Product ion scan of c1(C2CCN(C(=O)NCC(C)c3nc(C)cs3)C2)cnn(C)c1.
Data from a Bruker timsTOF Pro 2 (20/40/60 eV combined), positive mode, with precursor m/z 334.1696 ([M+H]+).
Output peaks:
S, over 30%: [140.0535, 152.1187, 183.0594]
M, 5 to 30%: [112.0221, 123.0928, 126.0378, 127.0456, 135.0924, 334.1703]
W, up to 5%: [95.0614]
CCS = 181.5
